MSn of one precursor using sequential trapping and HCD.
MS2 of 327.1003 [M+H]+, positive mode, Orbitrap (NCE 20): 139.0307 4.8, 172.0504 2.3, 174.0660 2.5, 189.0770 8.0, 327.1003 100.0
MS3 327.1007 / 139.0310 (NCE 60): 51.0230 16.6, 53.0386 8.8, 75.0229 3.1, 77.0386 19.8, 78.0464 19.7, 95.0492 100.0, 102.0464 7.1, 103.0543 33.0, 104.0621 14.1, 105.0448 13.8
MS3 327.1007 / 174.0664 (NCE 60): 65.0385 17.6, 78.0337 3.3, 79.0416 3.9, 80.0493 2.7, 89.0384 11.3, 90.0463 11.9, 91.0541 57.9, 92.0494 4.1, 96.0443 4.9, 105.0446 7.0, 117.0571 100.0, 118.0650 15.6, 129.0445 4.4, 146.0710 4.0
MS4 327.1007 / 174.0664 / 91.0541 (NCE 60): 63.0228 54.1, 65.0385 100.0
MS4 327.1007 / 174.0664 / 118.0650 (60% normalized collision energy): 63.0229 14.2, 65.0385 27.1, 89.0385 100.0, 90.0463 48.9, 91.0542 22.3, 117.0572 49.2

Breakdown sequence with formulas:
C17H16ClN4O+, minus C9H8N4O gives C8H8Cl+
C17H16ClN4O+, minus C8H8ClN gives C9H8N3O+, minus C2HN3O gives C7H7+
C17H16ClN4O+, minus C8H8ClN gives C9H8N3O+, minus CN2O gives C8H8N+
formula	C17H15ClN4O
smiles	CC(NC(=O)c1cn[nH]c1-c1cccnc1)c1ccc(Cl)cc1
